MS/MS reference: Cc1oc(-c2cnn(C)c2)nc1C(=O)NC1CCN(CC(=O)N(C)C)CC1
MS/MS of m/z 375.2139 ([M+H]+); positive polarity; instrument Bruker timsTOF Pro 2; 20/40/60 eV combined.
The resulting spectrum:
dominant [> 30 %]: 190.0621; 259.1199; 375.2149
intermediate [5–30 %]: 96.0820; 120.0566; 162.0675; 189.0780; 302.1622
Ion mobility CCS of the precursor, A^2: 201.6
